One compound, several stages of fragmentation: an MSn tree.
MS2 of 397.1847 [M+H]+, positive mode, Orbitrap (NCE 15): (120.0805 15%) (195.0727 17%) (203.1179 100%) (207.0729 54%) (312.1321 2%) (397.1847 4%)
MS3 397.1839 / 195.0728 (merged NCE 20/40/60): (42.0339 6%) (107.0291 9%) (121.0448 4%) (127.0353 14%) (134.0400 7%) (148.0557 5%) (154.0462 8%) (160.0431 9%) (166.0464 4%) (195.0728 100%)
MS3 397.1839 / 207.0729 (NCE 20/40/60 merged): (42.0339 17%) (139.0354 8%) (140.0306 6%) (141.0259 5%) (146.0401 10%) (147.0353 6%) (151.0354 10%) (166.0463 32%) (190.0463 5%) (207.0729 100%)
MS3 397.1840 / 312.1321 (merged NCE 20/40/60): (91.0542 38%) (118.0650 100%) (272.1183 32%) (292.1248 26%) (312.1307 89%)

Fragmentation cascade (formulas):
C22H23F2N4O+, minus C12H14N2O gives C10H9F2N2+
C22H23F2N4O+, minus C11H14N2O gives C11H9F2N2+
C22H23F2N4O+, minus C4H7NO gives C18H16F2N3+
{"formula": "C22H22F2N4O", "smiles": "Cn1cc(CNc2cccc(CN3CCCC3=O)c2)c(-c2cc(F)ccc2F)n1"}
